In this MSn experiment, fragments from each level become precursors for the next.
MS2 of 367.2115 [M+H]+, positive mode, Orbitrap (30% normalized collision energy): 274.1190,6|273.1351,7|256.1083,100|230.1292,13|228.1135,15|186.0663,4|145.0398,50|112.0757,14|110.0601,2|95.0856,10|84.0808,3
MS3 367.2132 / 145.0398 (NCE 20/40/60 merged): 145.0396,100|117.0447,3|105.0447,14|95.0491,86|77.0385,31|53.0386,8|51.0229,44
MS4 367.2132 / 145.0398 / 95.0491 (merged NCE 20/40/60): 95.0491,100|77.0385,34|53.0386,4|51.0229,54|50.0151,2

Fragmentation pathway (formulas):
C21H27N4O2+, minus C13H22N2O gives C8H5N2O+
- Formula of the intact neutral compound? C21H26N4O2
- Putative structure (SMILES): O=C(NCCC1=CCCC1)N1CCC(c2nc(-c3ccccc3)no2)CC1
